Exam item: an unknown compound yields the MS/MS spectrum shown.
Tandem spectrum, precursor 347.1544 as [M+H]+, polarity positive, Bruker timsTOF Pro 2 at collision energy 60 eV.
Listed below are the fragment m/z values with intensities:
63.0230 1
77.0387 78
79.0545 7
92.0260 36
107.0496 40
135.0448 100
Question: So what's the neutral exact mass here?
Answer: 346.1463
Question: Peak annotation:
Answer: 135.0448 C8H7O2+; 107.0496 C7H7O+; 79.0545 C6H7+; 77.0387 C6H5+
Question: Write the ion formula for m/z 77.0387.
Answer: C6H5+
Question: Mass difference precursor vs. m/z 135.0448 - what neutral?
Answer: C9H16N4S
Question: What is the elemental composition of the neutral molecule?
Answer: C17H22N4O2S
Question: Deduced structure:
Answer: CCc1nsc(N2CCCN(C(=O)c3ccc(OC)cc3)CC2)n1
Question: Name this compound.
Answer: 1-(3-ethyl-1,2,4-thiadiazol-5-yl)-4-(4-methoxybenzoyl)-1,4-diazepane
